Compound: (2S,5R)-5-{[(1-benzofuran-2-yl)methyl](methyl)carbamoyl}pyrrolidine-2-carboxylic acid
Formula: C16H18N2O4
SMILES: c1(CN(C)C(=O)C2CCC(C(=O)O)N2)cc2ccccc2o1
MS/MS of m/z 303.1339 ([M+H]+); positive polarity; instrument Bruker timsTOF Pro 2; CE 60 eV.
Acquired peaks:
131.0499;100|77.0385;29|
103.0533;19|132.0630;6|
68.0497;4|75.0229;3
